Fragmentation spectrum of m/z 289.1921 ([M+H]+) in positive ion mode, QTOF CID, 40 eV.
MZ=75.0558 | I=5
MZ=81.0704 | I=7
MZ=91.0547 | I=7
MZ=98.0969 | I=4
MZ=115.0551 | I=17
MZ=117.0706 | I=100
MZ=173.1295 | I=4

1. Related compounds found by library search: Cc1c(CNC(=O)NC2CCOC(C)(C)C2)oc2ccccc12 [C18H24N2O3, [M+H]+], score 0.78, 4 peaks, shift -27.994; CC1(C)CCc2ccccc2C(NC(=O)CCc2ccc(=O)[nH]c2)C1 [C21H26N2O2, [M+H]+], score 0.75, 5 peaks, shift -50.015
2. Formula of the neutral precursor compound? C17H24N2O2
3. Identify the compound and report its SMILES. CN(C(=O)NC1CCC(O)CC1)C1CCc2ccccc21
